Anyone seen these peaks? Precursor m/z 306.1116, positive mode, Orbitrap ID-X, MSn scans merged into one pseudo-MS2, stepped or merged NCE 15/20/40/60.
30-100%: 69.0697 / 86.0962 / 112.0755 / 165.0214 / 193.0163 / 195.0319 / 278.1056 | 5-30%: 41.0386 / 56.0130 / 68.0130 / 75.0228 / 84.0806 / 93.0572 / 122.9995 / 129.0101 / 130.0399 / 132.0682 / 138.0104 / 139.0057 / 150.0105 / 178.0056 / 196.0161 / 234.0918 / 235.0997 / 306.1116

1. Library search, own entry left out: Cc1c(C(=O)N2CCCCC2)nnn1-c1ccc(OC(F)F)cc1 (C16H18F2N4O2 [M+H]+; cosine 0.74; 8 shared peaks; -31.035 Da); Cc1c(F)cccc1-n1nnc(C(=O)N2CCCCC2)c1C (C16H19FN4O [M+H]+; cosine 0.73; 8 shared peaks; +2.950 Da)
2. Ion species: [M+H]+
3. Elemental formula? C14H16ClN5O
4. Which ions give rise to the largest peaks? 112.0755 C6H10NO+, 93.0572 C6H7N+, 86.0962 C5H12N+, 84.0806 C5H10N+, 75.0228 C6H3+, 69.0697 C5H9+, 68.0130 C3H2NO+, 41.0386 C3H5+
5. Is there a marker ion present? 84.0806 = tetrahydropyridinium (piperidine type)
6. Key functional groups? amide, benzene ring, piperidine, aryl chloride
7. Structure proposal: Nc1c(C(=O)N2CCCCC2)nnn1-c1cccc(Cl)c1
